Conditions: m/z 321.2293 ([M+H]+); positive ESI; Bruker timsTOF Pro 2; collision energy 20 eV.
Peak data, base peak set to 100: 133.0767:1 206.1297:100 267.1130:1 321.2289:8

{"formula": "C17H28N4O2", "smiles": "CCC(CC)C(=O)NC1CCCc2cn(CC(=O)N(C)C)nc21"}
